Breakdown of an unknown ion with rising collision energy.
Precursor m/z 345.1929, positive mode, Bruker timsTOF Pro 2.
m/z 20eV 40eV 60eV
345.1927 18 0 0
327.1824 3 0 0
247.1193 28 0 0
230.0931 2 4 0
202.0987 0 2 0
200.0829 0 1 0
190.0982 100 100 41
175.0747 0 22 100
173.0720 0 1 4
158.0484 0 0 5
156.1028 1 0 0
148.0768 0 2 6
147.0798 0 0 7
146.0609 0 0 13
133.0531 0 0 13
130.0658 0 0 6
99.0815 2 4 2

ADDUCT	[M+H]+
FRAGMENTS	247.1193 C12H15N4O2+; 190.0982 C10H12N3O+; 133.0531 C6H5N4+
FORMULA	C18H24N4O3
SMILES	COc1ccccc1-c1cc(NC(=O)CNC(=O)CC(C)(C)C)[nH]n1
